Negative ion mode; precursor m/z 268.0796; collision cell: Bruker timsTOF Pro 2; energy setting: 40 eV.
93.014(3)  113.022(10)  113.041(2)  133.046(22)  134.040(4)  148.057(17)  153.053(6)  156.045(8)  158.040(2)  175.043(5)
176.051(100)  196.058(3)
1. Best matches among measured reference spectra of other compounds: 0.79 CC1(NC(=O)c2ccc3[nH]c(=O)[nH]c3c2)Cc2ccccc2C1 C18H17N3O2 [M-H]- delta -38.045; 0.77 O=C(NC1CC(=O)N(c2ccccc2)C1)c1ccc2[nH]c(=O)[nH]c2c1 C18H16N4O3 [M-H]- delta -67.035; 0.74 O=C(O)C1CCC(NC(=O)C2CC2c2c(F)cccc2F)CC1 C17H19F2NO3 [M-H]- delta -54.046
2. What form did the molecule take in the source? [M-H]-
3. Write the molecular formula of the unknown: C13H13F2NO3
4. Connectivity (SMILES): O=C(NCCC(=O)O)C1CC1c1cc(F)ccc1F
